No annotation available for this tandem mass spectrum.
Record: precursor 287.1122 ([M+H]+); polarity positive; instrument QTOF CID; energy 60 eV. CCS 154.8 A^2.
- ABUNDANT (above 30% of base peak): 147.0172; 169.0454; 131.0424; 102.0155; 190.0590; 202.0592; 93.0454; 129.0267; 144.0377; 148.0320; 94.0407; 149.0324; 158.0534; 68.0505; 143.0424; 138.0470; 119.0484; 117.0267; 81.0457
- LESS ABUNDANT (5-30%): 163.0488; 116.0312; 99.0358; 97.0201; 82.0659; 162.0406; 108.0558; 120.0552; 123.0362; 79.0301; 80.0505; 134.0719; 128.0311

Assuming [M+H]+, subtracting the adduct gives 287.1122 - 1.0073 = 286.1049 Da for the neutral.
Mass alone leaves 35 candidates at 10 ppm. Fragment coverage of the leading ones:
C12H13F3N4O +2.7 ppm, 91%
C10H10N10O +3.6 ppm, 66%
C12H16F2N4S -5.1 ppm, 70%
C15H12F2N4 +6.7 ppm, 83%
Result: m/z 147.0172 explained (C5H2F3N2+, C12H13F3N4O); not explained (C15H12F2N4).
Note: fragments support C12H13F3N4O best. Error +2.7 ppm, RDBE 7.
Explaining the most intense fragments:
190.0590 C7H7F3N3+, loss of C5H7NO
149.0324 C5H4F3N2+, loss of C7H10N2O
147.0172 C5H2F3N2+, loss of C7H12N2O
120.0552 C6H6N3+, loss of C6H8F3NO
108.0558 C5H6N3+, loss of C7H8F3NO
82.0659 C5H8N+, loss of C7H6F3N3O
68.0505 C4H6N+, loss of C8H8F3N3O
Product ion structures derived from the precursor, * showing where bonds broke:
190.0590 *CN(C)c1nccc(C(F)(F)F)n1
149.0324 *c1nccc(C(F)(F)F)n1
147.0172 *c1nccc(C(F)(F)F)n1
120.0552 *CN(C)c1nccc(*)n1
Candidate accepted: Cc1noc(C)c1CN(C)c1nccc(C(F)(F)F)n1, C12H13F3N4O.
